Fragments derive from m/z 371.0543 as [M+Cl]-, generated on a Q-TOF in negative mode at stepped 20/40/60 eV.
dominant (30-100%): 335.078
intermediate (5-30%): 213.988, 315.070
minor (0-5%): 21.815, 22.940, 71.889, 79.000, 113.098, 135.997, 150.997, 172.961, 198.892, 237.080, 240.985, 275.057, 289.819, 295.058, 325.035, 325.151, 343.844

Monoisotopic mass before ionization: 336.0852. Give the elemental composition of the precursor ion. C14H16Cl2F3N2O2-. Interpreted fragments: 335.078 C14H15ClF3N2O2-; 315.070 C14H14ClF2N2O2-; 275.057 C12H11ClF3N2-. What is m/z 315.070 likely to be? C14H14ClF2N2O2-. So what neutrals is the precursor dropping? ClH (hydrogen chloride) to 335.078. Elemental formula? C14H16ClF3N2O2. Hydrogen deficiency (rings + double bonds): 6. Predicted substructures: alcohol; urea; benzene ring; pyrrolidine; trifluoromethyl; aryl chloride. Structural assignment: O=C(NC(c1ccc(Cl)cc1)C(F)(F)F)N1CCCC1CO.
